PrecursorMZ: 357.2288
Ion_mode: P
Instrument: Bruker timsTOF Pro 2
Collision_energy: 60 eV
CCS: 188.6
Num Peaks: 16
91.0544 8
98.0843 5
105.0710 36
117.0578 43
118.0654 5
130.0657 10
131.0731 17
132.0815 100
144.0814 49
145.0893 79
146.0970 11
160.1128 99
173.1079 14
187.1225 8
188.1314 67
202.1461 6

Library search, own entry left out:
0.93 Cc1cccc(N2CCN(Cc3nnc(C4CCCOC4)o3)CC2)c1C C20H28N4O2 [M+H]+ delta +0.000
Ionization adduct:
[M+H]+
Provide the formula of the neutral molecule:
C20H28N4O2
Annotate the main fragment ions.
188.1314 C12H16N2+; 160.1128 C11H14N+; 145.0893 C10H11N+; 144.0814 C10H10N+; 132.0815 C9H10N+; 131.0731 C9H9N+; 117.0578 C8H7N+; 105.0710 C8H9+
Annotated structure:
Cc1cccc(C)c1N1CCN(Cc2nnc(C3CCCOC3)o2)CC1
